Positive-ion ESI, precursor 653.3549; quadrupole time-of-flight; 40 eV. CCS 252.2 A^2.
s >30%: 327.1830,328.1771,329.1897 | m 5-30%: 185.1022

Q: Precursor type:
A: [2M+H]+
Q: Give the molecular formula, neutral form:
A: C18H22N4O2
Q: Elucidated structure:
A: CC(NC(=O)N1CCOCC1C)c1ccc(-c2cncnc2)cc1
